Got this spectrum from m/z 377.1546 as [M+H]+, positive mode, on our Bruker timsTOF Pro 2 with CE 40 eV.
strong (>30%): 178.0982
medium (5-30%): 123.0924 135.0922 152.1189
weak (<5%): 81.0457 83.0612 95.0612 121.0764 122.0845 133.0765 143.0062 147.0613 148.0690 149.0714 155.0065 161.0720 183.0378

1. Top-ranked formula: C19H22ClFN4O
2. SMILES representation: O=C(NCC1(c2ccc(F)cc2Cl)CC1)N1CCCC(c2ncc[nH]2)C1
